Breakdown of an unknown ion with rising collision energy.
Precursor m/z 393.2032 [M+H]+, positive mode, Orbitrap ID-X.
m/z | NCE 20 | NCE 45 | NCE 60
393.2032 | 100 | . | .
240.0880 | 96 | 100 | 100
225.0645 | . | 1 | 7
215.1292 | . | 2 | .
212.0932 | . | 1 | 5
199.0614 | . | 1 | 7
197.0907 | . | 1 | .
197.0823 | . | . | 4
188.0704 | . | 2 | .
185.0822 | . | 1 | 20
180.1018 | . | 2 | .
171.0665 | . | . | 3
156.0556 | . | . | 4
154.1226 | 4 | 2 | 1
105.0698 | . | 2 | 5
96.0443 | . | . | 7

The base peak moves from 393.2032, C21H25N6O2+, at the lowest energy to 240.0880, C12H10N5O+, at the highest.
{"fragments": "240.0880 C12H10N5O+; 185.0822 C10H9N4+", "formula": "C21H24N6O2", "smiles": "n1c(-c2cnn(C)c2)c(NC(=O)N2CC3CC4CC3C2C4OC)n2ccccc12"}
